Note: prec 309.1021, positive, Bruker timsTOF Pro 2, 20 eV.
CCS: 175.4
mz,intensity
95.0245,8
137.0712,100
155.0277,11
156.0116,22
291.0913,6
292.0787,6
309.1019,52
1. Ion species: [M+H]+
2. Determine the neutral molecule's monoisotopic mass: 308.0943
3. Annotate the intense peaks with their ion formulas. 291.0913 C13H15N4O2S+, 156.0116 C6H6NO2S+, 155.0277 C6H7N2OS+, 137.0712 C7H9N2O+, 95.0245 C4H3N2O+
4. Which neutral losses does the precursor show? H2O (water) to 291.0913
5. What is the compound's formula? C13H16N4O3S
6. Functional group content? carboxylic acid, amide, pyrazole, thiazole
7. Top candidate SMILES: n1c(CNC(=O)c2ccn(C(C)C)n2)sc(C(=O)O)c1C
